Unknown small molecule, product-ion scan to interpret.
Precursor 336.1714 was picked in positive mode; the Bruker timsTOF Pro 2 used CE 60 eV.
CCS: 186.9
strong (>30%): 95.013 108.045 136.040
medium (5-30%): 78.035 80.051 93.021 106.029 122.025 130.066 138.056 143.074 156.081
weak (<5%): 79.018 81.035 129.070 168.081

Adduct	[M+H]+
Fragments	143.074 C10H9N+; 138.056 C7H8NO2+; 136.040 C7H6NO2+; 130.066 C9H8N+; 108.045 C6H6NO+; 93.021 C5H3NO+; 80.051 C5H6N+; 78.035 C5H4N+
Diagnostic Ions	130.066 = indolylmethyl (quinolinium)
Formula	C20H21N3O2
Groups	amide, methoxy, benzene ring, pyridine, indole, piperidine
Smiles	COc1ccc(C(=O)N2CCC(c3c[nH]c4ccccc34)CC2)cn1
Name	3-[1-(6-methoxypyridine-3-carbonyl)piperidin-4-yl]-1H-indole
